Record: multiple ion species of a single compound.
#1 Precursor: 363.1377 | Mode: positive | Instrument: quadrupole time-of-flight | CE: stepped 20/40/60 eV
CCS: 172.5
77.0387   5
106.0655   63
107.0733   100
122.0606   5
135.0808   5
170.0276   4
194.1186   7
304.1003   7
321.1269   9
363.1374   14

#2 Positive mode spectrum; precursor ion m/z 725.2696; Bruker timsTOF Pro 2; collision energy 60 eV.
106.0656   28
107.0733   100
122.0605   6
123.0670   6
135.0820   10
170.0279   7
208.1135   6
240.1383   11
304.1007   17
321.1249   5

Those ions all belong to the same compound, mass 362.1304 from 363.1377 as [M+H]+, 362.1312 from 725.2696 as [2M+H]+.
So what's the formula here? C18H22N2O4S. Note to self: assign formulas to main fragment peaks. from the [M+H]+ precursor, 321.1269 C16H21N2O3S+; 304.1003 C16H18NO3S+; 194.1186 C11H16NO2+; 107.0733 C7H9N+; 106.0655 C7H8N+. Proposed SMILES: COc1ccc(CCNC(C)=O)cc1S(=O)(=O)N(C)c1ccccc1.
